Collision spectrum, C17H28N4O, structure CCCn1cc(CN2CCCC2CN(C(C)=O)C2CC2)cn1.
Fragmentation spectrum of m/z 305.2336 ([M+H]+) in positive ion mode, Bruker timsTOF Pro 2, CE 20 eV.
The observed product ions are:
mz:
81.0450 123.0926 126.0922 181.1341 195.1497 305.2344
height:
4 100 5 6 4 28
label:
[C4H5N2+] [C7H11N2+] [C7H12NO+] [C10H17N2O+] [C11H19N2O+] [C17H29N4O+]
CCS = 173.1
